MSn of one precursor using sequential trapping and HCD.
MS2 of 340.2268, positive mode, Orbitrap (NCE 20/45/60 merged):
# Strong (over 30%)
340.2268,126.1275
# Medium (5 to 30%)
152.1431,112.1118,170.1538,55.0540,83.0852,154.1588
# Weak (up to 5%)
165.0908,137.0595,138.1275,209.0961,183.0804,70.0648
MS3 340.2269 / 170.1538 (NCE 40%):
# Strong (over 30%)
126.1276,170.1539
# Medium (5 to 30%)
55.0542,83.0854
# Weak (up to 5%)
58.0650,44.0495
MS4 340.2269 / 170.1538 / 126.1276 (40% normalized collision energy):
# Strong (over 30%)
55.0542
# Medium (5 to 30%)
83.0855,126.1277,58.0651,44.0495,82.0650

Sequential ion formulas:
C22H30NO2+, minus C12H10O gives C10H20NO+, minus C2H4O gives C8H16N+
Q: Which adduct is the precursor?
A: [M+H]+
Q: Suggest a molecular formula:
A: C22H29NO2
Q: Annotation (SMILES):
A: CC1CC(C)CN(CC(O)COc2ccc(-c3ccccc3)cc2)C1
